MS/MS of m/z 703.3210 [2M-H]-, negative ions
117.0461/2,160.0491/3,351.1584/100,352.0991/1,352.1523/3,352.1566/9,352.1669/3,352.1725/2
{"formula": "C18H20N6O2", "fragments": "351.1584 C18H19N6O2-", "smiles": "N1(C)C(=O)CC(CNC(=O)c2ccc3[nH]cnc3c2)C1c1cnn(C)c1", "instrument": "Bruker timsTOF Pro 2", "collision_energy": "60 eV", "ccs": "255.0"}
